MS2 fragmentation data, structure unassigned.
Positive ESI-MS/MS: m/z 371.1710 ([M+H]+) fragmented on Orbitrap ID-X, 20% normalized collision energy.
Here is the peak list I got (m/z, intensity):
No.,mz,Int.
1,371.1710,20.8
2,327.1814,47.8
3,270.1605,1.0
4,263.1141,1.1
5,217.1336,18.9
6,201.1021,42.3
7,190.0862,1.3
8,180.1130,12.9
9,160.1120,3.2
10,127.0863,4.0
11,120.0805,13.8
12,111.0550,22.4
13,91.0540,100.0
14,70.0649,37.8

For [M+H]+ the neutral molecule weighs 371.1710 - 1.0073 = 370.1637.
Only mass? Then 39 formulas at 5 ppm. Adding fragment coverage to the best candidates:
C19H22N4O4 -1.0 ppm, 100%
C14H23ClN8O2 +1.3 ppm, 100%
C13H23N8O3P +1.8 ppm, 100%
Equal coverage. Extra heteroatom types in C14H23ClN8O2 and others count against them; C19H22N4O4 stands (-1.0 ppm, RDBE 11).
Explained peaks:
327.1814 C18H23N4O2+, loss of carbon dioxide (CO2)
201.1021 C12H13N2O+, loss of C7H10N2O3
111.0550 C5H7N2O+, loss of C14H16N2O3
91.0540 C7H7+, loss of C12H16N4O4; benzyl/tropylium
70.0649 C4H8N+, loss of C15H15N3O4; pyrrolinium (proline/pyrrolidine immonium)
Assign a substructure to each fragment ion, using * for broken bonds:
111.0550 *Oc1ccnc(C)n1
91.0540 *Cc1ccccc1
70.0649 *C1CCN(*)C1
Thus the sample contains benzyl N-(2-{3-[(2-methylpyrimidin-4-yl)oxy]pyrrolidin-1-yl}-2-oxoethyl)carbamate (C19H22N4O4), drawn as Cc1nccc(OC2CCN(C(=O)CNC(=O)OCc3ccccc3)C2)n1.
